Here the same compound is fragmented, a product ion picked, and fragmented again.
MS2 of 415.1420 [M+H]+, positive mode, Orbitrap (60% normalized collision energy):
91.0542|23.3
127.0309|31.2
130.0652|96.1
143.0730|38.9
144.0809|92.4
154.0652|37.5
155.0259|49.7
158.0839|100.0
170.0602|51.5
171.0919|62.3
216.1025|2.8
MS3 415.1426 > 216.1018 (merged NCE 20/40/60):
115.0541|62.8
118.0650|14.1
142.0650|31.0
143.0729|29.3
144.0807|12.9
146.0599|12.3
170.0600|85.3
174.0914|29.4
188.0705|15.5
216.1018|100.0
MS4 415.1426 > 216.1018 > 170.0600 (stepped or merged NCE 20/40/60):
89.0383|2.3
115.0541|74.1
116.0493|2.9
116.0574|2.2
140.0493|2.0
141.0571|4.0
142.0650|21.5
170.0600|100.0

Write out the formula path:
C22H24ClN2O4+ -(C9H10ClNO2)-> C13H14NO2+ -(C2H6O)-> C11H8NO+
Formula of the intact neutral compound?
C22H23ClN2O4
Q: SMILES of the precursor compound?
CCOC(=O)C(Cc1c[nH]c2ccccc12)NC(=O)COc1ccc(Cl)c(C)c1
